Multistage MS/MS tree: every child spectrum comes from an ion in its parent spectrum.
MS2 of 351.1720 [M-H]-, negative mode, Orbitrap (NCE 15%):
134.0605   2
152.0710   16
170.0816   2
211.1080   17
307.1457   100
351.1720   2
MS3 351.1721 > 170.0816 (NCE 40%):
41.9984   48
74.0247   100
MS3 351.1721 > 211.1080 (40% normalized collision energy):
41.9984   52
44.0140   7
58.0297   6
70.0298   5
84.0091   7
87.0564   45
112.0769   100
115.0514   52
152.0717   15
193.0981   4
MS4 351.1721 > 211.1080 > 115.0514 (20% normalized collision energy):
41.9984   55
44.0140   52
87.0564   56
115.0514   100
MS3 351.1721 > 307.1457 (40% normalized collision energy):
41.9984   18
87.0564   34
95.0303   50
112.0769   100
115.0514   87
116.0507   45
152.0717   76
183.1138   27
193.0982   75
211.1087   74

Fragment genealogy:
C18H24FN2O4- -(C10H12FNO)-> C8H12NO3-
C18H24FN2O4- -(C8H9FO)-> C10H15N2O3- -(C6H8O)-> C4H7N2O2-
C18H24FN2O4- -(C2H4O)-> C16H20FN2O3-
Based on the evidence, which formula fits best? C18H25FN2O4. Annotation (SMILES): CC(O)C(NC(=O)C1CCCC1)C(=O)NCC(O)c1ccccc1F.
